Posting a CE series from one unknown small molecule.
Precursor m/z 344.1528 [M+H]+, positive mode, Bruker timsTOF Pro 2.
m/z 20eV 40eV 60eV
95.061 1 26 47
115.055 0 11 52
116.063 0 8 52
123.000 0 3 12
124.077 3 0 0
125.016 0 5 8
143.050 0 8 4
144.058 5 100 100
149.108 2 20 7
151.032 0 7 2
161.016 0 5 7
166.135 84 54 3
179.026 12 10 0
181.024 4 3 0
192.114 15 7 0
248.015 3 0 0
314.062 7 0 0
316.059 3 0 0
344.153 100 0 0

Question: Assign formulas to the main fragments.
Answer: 192.114 C10H14N3O+, 179.026 C10H8ClO+, 166.135 C9H16N3+, 149.108 C9H13N2+, 123.000 C7H4Cl+, 116.063 C9H8+, 115.055 C9H7+, 95.061 C5H7N2+
Question: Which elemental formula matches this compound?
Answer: C19H22ClN3O
Question: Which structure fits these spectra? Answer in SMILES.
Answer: Cn1cc(CC2CCN(C(=O)C3CC3c3cccc(Cl)c3)C2)cn1
